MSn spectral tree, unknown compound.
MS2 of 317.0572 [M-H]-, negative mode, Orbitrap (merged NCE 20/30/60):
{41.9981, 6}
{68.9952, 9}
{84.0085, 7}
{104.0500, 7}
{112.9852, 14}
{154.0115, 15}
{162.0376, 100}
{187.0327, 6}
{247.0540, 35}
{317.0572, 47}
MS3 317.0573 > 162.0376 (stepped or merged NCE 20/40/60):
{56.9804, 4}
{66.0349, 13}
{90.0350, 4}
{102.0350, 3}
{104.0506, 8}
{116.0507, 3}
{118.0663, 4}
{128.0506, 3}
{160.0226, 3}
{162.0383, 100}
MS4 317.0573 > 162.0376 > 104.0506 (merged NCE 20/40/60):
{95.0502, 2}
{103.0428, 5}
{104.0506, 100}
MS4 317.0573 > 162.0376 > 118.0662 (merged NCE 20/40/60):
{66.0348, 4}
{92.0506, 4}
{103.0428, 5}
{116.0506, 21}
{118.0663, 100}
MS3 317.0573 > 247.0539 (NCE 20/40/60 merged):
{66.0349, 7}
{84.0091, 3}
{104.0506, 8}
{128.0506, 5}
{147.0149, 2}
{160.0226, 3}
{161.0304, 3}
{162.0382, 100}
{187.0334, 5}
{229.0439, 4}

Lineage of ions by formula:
C13H12F3N2O2S- -(CHF3)-> C12H11N2O2S-
- From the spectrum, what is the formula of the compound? C13H13F3N2O2S
- Structural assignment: Cc1ccc(-c2c[nH]cc2C(=O)NCC(O)C(F)(F)F)s1
